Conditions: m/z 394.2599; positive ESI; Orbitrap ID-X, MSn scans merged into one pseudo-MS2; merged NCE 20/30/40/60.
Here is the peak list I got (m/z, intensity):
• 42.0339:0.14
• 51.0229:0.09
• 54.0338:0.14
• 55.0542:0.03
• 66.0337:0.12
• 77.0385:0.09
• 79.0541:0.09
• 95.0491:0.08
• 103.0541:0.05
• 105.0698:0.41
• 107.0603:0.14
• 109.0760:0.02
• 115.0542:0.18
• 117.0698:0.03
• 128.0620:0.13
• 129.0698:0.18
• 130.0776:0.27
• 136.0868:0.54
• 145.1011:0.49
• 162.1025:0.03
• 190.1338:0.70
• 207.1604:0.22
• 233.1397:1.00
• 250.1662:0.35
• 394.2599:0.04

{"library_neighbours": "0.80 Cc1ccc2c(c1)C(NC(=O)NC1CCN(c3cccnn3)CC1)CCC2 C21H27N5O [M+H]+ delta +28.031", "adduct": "[M+H]+", "neutral_mass": "393.2529", "candidate_formulas": "C23H39NS2 (+0.6 ppm), C23H31N5O (-0.6 ppm), C18H31F4N5 (+2.7 ppm), C22H35NO5 (+2.8 ppm); 13 CHNOPSFCl formulas within 5 ppm", "formula": "C23H31N5O", "precursor_ion": "C23H32N5O+", "smiles": "Cc1ccc2c(c1)C(NC(=O)NC1CCN(c3cc(C)nc(C)n3)CC1)CCC2"}
